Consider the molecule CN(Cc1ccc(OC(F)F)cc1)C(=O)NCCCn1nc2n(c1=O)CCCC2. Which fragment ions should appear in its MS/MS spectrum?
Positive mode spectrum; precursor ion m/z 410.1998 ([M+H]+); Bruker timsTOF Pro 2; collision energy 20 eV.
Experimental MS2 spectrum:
<pre>
(157.0467,149) "C8H7F2O+";
(180.1140,26);
(188.0888,590) "C9H12F2NO+";
(223.1198,1000);
(353.1786,24);
(410.2016,175) "C19H26F2N5O3+"
</pre>
Collision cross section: 196.9
